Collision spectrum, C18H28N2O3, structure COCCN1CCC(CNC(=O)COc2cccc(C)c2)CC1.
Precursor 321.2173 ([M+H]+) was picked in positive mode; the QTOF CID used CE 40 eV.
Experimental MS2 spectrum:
m/z = 156.139 110.097 169.134 124.112 121.065 98.096 289.191 321.217 154.123 88.076 91.054 96.081
Height = 100 43 37 24 22 18 15 12 10 10 9 7
